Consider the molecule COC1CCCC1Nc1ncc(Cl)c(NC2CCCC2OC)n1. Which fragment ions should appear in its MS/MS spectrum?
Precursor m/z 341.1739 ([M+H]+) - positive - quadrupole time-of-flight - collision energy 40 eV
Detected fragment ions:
Abundant (over 30%) | 277.122 211.075 145.028
Less abundant (5 to 30%) | 309.149 243.101 67.055
Low abundance (up to 5%) | 341.175 249.091 241.145 223.077 208.052 194.049 169.053 157.028 99.081
Ion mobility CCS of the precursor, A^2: 185.8
